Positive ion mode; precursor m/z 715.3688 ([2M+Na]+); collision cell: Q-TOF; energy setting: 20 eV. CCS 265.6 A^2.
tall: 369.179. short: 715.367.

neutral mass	346.1893
formula	C19H26N2O4
precursor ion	C38H52N4NaO8+
